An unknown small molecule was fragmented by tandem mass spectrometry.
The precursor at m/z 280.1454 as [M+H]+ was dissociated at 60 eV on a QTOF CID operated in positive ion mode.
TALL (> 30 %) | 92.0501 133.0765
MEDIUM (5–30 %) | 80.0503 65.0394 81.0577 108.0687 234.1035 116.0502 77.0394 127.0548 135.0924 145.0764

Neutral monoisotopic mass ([M+H]+): 280.1454 - 1.0073 = 279.1381 Da
Of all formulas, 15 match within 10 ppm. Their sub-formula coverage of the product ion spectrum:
C14H18FN3O2 -0.7 ppm, 100%
C7H18FN9S -3.1 ppm, 96%
C17H17N3O +3.4 ppm, 100%
C7H15F2N9O +4.9 ppm, 100%
C10H14FN9 +9.0 ppm, 100%
Coverage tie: C17H17N3O and C10H14FN9. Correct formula C17H17N3O, mass error +3.4 ppm, RDBE 11.
Assigned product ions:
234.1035 C15H12N3+, loss of C2H6O
133.0765 C8H9N2+, loss of C9H9NO
108.0687 C6H8N2+, loss of C11H10NO
92.0501 C6H6N+, loss of C11H12N2O
80.0503 C5H6N+, loss of C12H12N2O
Interpreted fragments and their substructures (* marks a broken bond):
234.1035 *C(CN(*)c1cccc(C)n1)c1cccc(C#N)c1
108.0687 *N(*)c1cccc(C)n1
92.0501 *c1cccc(C)n1
80.0503 *c1cccc(*)n1
The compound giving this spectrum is 3-[4-(6-methylpyridin-2-yl)morpholin-2-yl]benzonitrile, C17H17N3O, SMILES c1c(C#N)cccc1C1CN(c2cccc(C)n2)CCO1.
